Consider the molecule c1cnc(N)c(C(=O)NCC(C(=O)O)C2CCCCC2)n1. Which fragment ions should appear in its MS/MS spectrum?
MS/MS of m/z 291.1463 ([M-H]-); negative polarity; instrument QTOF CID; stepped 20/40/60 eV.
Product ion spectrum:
94.0373 (10)
119.0363 (16)
137.0470 (100)
291.1419 (85)
